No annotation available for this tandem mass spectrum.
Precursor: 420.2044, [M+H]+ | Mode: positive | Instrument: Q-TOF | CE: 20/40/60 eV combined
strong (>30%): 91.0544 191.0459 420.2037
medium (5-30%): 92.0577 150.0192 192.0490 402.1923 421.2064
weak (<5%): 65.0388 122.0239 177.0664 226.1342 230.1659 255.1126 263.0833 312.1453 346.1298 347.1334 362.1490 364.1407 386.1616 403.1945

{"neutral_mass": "419.1957", "precursor_ion": "C23H26N5O3+", "neutral_losses": "H2O (water) to 402.1923", "formula": "C23H25N5O3", "rdbe": "14", "smiles": "Cc1oc2ncn(C)c(=O)c2c1C(=O)Nc1cc(C(C)(C)C)nn1Cc1ccccc1"}
